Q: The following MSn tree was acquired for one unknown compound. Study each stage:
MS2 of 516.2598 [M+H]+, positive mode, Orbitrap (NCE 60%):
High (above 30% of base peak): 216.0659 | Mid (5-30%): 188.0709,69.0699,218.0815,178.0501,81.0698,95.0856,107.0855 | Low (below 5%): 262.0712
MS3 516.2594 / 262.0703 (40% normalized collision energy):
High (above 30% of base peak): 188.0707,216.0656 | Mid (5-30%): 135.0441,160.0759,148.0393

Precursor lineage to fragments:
C28H38NO8+, minus C15H26O3 gives C13H12NO5+
Formula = C28H37NO8
Smiles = CC(C)=CCCC(C)=CCCC1(C)Oc2c(c(O)cc3c2CN(C(CCC(=O)O)C(=O)O)C3=O)CC1O
